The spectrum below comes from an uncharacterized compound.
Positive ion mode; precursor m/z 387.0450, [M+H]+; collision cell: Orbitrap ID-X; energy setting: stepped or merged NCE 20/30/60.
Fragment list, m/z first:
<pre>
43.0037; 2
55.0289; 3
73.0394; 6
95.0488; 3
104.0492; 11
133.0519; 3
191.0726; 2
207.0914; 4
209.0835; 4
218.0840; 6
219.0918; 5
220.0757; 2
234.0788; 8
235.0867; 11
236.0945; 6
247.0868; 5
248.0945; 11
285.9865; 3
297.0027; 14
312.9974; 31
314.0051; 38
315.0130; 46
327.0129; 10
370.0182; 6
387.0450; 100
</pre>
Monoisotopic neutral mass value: 386.0378
Formula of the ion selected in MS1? C17H16BrN4O2+
Note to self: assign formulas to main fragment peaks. 327.0129 C16H12BrN2O+; 315.0130 C15H12BrN2O+; 314.0051 C15H11BrN2O+; 312.9974 C15H10BrN2O+; 297.0027 C15H10BrN2+; 248.0945 C16H12N2O+; 235.0867 C15H11N2O+; 234.0788 C15H10N2O+
Loss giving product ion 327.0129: CH4N2O
Neutral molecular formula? C17H15BrN4O2
What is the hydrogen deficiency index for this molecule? 12
Putative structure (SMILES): NNC(=O)COc1ccc(Br)cc1-c1ccnn1-c1ccccc1
